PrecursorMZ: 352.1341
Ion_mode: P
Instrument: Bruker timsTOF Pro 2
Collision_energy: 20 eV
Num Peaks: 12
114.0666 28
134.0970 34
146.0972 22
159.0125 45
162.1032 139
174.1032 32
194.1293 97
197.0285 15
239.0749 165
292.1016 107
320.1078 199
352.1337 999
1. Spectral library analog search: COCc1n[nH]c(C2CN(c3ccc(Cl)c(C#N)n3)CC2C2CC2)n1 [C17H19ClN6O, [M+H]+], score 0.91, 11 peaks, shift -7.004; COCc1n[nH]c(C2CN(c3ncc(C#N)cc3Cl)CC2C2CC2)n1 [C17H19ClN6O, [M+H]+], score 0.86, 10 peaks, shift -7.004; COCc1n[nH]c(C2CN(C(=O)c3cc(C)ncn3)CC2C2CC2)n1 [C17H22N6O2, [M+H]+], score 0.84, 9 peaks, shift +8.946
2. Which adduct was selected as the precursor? [M+H]+
3. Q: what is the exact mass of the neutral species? 351.1262
4. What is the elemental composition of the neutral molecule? C16H19ClFN5O
5. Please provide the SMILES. COCc1n[nH]c(C2CN(c3ncc(Cl)cc3F)CC2C2CC2)n1
6. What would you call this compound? 5-chloro-2-[(3R,4R)-3-cyclopropyl-4-[3-(methoxymethyl)-1H-1,2,4-triazol-5-yl]pyrrolidin-1-yl]-3-fluoropyridine
